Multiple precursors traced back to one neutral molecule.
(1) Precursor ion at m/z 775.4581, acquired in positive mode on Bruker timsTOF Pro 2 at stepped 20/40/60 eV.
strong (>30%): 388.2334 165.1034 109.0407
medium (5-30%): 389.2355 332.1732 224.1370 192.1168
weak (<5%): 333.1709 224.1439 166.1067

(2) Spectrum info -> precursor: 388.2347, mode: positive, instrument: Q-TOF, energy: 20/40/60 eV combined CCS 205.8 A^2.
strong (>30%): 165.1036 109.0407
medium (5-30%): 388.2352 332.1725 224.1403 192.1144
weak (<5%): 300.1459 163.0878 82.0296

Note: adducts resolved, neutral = 387.2254 from 775.4581 as [2M+H]+; 387.2274 from 388.2347 as [M+H]+.
Formula	C20H29N5O3
Fragments	from the [M+H]+ precursor, 332.1725 C16H22N5O3+; 224.1403 C11H18N3O2+; 192.1144 C10H14N3O+; 165.1036 C9H13N2O+; 109.0407 C5H5N2O+
Smiles	COC1(c2nc(C3CC3)no2)CCN(C(=O)c2cn(C(C)(C)C)nc2C)CC1
